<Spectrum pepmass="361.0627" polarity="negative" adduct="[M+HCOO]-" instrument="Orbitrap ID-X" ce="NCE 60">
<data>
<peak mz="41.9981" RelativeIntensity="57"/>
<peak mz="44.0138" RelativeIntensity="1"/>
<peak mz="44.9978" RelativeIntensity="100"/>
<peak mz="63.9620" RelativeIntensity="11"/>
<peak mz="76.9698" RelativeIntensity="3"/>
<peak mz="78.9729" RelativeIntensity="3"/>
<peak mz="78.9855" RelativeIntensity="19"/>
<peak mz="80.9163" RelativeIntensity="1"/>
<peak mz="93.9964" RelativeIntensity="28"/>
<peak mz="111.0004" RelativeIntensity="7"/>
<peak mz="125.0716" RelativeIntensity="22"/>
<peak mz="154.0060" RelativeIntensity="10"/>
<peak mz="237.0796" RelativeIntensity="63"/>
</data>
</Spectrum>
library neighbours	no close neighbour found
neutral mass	316.0648
candidate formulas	C12H17N2O4PS (-0.5 ppm), C13H17ClN2O3S (-1.1 ppm), C10H11F2N6O2P (-1.3 ppm), C12H6F2N8O (+3.9 ppm); 41 CHNOPSFCl formulas within 5 ppm
formula	C13H17ClN2O3S
smiles	CS(=O)(=O)N1CCCC(NC(=O)c2cccc(Cl)c2)C1
